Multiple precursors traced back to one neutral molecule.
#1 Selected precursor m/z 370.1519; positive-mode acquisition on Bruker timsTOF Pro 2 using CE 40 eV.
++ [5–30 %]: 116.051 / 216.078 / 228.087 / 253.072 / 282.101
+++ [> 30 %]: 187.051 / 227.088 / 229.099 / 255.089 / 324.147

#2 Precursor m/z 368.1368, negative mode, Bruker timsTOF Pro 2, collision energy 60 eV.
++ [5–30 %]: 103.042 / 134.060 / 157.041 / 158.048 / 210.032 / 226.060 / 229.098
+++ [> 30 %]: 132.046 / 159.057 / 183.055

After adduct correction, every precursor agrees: 369.1446 from 370.1519 as [M+H]+; 369.1441 from 368.1368 as [M-H]-.
Molecular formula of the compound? C18H19N5O4. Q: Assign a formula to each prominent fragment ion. from the [M+H]+ precursor, 324.147 C17H18N5O2+; 282.101 C14H12N5O2+; 255.089 C13H11N4O2+; 229.099 C13H13N2O2+; 187.051 C10H7N2O2+. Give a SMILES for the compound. C(=O)(O)Cn1cc(NC(=O)c2cc(C3CC3)nc3onc(C(C)C)c23)cn1.
